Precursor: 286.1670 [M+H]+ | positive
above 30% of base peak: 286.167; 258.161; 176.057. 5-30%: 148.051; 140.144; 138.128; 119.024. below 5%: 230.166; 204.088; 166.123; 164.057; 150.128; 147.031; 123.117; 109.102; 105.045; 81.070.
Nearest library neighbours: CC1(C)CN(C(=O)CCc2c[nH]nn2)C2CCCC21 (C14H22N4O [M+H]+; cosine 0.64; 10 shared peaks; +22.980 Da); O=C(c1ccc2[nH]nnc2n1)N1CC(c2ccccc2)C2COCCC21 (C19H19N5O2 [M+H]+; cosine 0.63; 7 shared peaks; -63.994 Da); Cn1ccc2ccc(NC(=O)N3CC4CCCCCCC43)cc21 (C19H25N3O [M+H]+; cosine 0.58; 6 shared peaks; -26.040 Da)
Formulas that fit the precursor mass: C15H19N5O (+2.7 ppm), C14H24ClN3O (-3.7 ppm), C15H27NS2 (+4.3 ppm), C10H25FN3O3P (-7.1 ppm), C14H23NO5 (+7.4 ppm); 14 CHNOPSFCl formulas within 10 ppm
Anyone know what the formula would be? C15H19N5O
Assigned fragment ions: 176.057 C7H6N5O+; 150.128 C10H16N+; 140.144 C9H18N+; 138.128 C9H16N+; 123.117 C9H15+
Loss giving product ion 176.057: C8H14
Structure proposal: CC1(C)CN(C(=O)c2ccc3[nH]nnc3n2)C2CCCC21
Instrument: Bruker timsTOF Pro 2
Which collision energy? 20 eV
Collision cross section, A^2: 168.0
